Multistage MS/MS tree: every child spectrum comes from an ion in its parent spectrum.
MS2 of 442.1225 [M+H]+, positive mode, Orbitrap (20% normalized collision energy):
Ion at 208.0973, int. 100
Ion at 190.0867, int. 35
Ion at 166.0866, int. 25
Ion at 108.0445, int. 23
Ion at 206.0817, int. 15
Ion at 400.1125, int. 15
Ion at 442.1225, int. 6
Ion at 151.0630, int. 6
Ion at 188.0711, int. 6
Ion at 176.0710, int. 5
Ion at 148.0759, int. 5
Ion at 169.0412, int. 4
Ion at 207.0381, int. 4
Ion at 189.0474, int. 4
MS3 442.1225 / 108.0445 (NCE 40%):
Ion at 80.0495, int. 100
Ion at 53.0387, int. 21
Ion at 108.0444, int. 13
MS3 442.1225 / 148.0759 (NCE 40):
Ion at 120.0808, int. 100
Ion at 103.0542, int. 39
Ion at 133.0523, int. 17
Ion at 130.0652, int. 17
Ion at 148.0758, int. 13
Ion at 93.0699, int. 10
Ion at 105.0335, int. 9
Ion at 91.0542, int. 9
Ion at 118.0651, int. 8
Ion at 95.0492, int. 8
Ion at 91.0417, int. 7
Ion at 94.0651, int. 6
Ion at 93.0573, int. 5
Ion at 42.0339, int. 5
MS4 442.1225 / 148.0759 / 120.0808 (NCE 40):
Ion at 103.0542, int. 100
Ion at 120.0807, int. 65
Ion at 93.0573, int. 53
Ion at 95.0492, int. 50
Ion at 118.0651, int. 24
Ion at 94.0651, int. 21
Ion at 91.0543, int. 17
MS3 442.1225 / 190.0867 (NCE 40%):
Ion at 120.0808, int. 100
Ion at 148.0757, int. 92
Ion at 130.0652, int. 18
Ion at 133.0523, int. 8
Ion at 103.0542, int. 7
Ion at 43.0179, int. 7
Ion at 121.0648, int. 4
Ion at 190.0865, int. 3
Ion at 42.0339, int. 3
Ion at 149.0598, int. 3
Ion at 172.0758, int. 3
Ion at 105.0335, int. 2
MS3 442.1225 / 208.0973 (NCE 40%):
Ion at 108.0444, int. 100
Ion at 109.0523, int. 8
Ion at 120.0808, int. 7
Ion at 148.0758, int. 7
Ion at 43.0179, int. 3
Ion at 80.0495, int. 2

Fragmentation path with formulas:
C19H19F3N3O6+, minus C13H13F3N2O5 gives C6H6NO+
C19H19F3N3O6+, minus C10H9F3N2O5 gives C9H10NO+, minus CO gives C8H10N+
C19H19F3N3O6+, minus C8H7F3N2O4 gives C11H12NO2+
C19H19F3N3O6+, minus C8H5F3N2O3 gives C11H14NO3+
Question: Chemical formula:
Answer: C19H18F3N3O6
Question: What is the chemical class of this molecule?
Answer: Benzene and substituted derivatives / Anilides
Question: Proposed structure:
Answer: CC(=O)Nc1ccc(OCC(C)(O)C(=O)Nc2ccc([N+](=O)[O-])c(C(F)(F)F)c2)cc1
Question: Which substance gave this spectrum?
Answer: Andarine
